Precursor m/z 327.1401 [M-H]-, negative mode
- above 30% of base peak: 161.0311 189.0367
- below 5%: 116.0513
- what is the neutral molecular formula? C16H20N6S
- The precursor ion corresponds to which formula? C16H19N6S-
- Structure, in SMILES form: CCCn1c(C)nnc1CSc1nnc(-c2ccc(C)cc2)[nH]1
- MS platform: Bruker timsTOF Pro 2
- Collision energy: 40 eV
- CCS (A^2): 182.5
